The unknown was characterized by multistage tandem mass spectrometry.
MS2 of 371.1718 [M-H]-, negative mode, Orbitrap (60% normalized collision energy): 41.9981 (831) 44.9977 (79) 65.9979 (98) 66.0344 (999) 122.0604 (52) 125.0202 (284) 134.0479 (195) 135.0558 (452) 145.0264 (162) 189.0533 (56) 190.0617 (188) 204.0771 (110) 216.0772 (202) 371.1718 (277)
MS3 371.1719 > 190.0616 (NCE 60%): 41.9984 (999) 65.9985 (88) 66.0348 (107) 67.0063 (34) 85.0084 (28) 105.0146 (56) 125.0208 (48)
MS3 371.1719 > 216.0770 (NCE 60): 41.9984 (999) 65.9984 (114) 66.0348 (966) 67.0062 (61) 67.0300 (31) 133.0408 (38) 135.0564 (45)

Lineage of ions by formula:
C19H23N4O4- -(C10H15NO2)-> C9H8N3O2-
C19H23N4O4- -(C8H13NO2)-> C11H10N3O2-
Which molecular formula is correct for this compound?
C19H24N4O4
Annotated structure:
O=C(c1cc(=O)[nH]c(C2CC2)n1)N1CC2COCC2(C(=O)N2CCCC2)C1
